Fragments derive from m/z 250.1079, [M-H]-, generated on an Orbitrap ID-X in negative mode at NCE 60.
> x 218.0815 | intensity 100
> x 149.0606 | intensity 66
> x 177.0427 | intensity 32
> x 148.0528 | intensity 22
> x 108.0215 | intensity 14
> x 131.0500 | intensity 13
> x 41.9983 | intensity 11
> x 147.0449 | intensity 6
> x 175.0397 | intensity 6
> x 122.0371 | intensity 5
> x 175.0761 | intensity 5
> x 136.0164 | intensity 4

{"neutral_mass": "251.1158", "formula": "C13H17NO4", "fragments": "218.0815 C12H12NO3-; 177.0427 C9H7NO3-; 149.0606 C9H9O2-", "diagnostic_ions": "41.9983 = cyanate", "rdbe": "6", "smiles": "C=CCc1cc(OC)c(O)c(C(=O)NCCO)c1", "name": "Alibendol"}
